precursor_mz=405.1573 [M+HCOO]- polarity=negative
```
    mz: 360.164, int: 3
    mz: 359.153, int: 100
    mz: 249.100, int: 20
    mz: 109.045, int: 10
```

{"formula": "C18H21FN4O3", "precursor_ion": "C19H22FN4O5-", "smiles": "Cc1noc(C2CCN(C(=O)CNC(=O)Cc3cccc(F)c3)CC2)n1", "name": "2-(3-fluorophenyl)-N-{2-[4-(3-methyl-1,2,4-oxadiazol-5-yl)piperidin-1-yl]-2-oxoethyl}acetamide", "instrument": "Bruker timsTOF Pro 2", "collision_energy": "20 eV", "ccs": "193.4"}
